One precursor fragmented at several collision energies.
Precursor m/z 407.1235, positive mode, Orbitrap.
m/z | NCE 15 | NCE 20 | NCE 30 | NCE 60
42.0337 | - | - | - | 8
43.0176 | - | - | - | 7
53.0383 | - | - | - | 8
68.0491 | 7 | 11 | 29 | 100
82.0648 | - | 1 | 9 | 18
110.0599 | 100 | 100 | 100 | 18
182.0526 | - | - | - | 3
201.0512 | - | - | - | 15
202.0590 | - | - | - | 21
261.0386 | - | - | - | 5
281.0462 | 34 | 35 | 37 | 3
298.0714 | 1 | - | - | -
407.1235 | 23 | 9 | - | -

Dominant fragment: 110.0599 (C6H8NO+) at low energy, 68.0491 (C4H6N+) at high energy.
{"adduct": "[M+H]+", "fragments": "202.0590 C13H8F2+; 201.0512 C13H7F2+; 110.0599 C6H8NO+; 82.0648 C5H8N+; 68.0491 C4H6N+", "formula": "C20H20F2N2O3S", "name": "[(2,5-difluorophenyl)(3-methanesulfonylphenyl)methyl][(3,5-dimethyl-1,2-oxazol-4-yl)methyl]amine", "smiles": "Cc1noc(C)c1CNC(c1cccc(S(C)(=O)=O)c1)c1cc(F)ccc1F"}
